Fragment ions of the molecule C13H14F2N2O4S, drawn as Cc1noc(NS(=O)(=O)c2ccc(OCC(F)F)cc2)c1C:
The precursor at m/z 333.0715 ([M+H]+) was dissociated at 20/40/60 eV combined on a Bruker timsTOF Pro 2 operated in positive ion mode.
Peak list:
tall (above 30% of base peak): 83.0292; 221.0086; 333.0716. medium (5-30%): 77.0386; 86.0600; 92.0258; 95.0602; 109.0288; 109.0451; 111.0243; 112.0635; 129.1024; 157.0466; 173.0415; 185.0524; 205.0132.
